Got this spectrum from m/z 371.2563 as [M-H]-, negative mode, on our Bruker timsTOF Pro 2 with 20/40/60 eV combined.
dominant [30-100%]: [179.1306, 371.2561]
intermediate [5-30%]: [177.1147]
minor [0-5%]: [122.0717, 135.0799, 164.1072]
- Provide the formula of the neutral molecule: C20H32N6O
- Which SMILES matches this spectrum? CCc1nc(C2CCN(C(=O)Cc3c(C)nn(CC(C)C)c3C)CC2)n[nH]1
